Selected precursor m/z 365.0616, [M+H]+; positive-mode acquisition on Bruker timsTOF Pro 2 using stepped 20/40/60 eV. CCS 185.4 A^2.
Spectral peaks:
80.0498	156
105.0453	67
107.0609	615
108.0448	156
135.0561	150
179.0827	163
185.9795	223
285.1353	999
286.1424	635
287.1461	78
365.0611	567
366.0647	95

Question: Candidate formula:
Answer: C15H17BrN4O2
Question: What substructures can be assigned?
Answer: amide, pyridine, pyrazole, aryl bromide
Question: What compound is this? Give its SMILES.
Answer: CC1Cc2c(C(=O)NCc3ccncc3Br)n[nH]c2C(C)O1
